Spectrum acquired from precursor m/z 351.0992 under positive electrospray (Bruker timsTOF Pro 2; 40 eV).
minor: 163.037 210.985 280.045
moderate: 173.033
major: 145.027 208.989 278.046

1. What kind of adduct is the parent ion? [M+H]+
2. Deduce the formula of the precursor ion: C14H18F3N2O3S+
3. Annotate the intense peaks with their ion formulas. 278.046 C11H11F3NO2S+; 208.989 C7H4F3O2S+; 145.027 C7H4F3+
4. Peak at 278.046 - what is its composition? C11H11F3NO2S+
5. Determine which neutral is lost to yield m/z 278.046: C3H7NO
6. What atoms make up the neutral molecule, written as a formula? C14H17F3N2O3S
7. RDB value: 6
8. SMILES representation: CN(C)C(=O)C1CCCN1S(=O)(=O)c1cccc(C(F)(F)F)c1
